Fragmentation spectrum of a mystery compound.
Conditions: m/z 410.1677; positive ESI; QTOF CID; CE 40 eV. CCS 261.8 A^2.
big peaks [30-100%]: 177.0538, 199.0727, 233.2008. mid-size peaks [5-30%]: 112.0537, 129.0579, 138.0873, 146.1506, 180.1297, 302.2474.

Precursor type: [M+H]+. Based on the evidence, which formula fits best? C20H22F3N3O3. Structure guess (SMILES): O=C(NCC1(c2ccc(C(F)(F)F)cc2)CC1)Nc1cc(C2CCOCC2)on1.
